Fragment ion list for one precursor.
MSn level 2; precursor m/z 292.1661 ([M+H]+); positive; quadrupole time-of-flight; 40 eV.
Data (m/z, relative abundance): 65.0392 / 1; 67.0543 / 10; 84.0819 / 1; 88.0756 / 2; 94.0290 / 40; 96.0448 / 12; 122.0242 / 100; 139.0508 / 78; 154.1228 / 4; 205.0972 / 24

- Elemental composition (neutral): C15H21N3O3
- Structure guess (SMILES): c1ncc(C(=O)NC2CCCC2N2CCC(O)C2)cc1O
